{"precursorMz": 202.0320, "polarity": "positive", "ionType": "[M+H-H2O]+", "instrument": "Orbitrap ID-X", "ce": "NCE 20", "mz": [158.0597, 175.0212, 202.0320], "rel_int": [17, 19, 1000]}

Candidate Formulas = C11H9NO2S (-0.5 ppm), C6H10ClN5S (+3.4 ppm), C6H12F3NS2 (-4.7 ppm); 6 CHNOPSFCl formulas within 5 ppm
Formula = C11H9NO2S
Precursor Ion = C11H8NOS+
Smiles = O=C(O)c1ncsc1Cc1ccccc1
